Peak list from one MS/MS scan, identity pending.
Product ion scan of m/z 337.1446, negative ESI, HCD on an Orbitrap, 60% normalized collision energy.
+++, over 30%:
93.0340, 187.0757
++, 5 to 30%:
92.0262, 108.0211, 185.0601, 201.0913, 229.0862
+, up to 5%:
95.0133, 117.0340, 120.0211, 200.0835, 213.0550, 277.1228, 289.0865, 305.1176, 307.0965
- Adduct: [M-H]-
- Losses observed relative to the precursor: CH4O (methanol) to 305.1176
- Formula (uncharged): C21H22O4
- Classification: Phenylpropanoids and polyketides / Linear 1,3-diarylpropanoids
- Name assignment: Licochalcone E
- Please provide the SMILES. C=C(C)C(C)c1cc(C=CC(=O)c2ccc(O)cc2)c(OC)cc1O
